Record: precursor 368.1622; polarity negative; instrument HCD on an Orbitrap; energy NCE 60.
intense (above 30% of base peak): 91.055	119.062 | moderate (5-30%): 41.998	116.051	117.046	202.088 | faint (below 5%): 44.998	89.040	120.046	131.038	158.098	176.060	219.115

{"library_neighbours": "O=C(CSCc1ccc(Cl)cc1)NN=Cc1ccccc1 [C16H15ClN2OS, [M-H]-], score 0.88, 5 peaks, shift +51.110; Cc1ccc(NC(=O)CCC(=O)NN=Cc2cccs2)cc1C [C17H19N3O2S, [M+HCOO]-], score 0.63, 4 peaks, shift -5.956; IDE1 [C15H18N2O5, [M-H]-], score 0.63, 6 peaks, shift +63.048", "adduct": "[M+HCOO]-", "candidate_formulas": "C11H23ClFN7O (+1.0 ppm), C19H21N3O2 (+1.9 ppm), C9H19F2N9O2 (+3.2 ppm), C16H25ClF3N (+3.8 ppm); 15 CHNOPSFCl formulas within 5 ppm", "formula": "C19H21N3O2", "fragments": "202.088 C12H12NO2-, 119.062 C7H7N2-, 117.046 C7H5N2-", "diagnostic_ions": "41.998 = cyanate", "smiles": "CC(C)C(NC(=O)c1ccccc1)C(=O)NN=Cc1ccccc1"}
